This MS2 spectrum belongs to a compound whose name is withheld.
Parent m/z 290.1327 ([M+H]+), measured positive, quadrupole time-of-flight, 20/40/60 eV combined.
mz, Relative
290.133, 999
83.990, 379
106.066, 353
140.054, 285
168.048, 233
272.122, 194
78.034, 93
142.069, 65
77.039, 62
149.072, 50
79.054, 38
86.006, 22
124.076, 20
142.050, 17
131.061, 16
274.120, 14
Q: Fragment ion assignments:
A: 272.122 C15H18N3S+, 168.048 C8H10NOS+, 140.054 C7H10NS+, 106.066 C7H8N+, 83.990 C3H2NS+
Q: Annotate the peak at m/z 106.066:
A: C7H8N+
Q: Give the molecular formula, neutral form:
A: C15H19N3OS
Q: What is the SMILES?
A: CCc1cccnc1NC(=O)c1cnc(C(C)(C)C)s1
